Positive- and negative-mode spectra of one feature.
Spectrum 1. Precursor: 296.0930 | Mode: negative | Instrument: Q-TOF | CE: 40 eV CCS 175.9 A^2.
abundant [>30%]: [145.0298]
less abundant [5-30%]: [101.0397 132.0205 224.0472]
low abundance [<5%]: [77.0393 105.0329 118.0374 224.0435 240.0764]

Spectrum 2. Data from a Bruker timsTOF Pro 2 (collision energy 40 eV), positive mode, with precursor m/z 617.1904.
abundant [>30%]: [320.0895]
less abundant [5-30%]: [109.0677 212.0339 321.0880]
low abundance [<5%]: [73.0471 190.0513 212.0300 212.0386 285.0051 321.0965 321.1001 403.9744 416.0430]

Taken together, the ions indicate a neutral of 297.1003 from 296.0930 as [M-H]-; 297.1006 from 617.1904 as [2M+Na]+.
Question: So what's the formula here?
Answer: C17H15NO4
Question: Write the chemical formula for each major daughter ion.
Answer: from the [M-H]- precursor, 145.0298 C9H5O2-; 101.0397 C8H5-
Question: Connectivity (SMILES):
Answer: Cc1ccc(C(C)NC(=O)c2cc(=O)c3ccccc3o2)o1
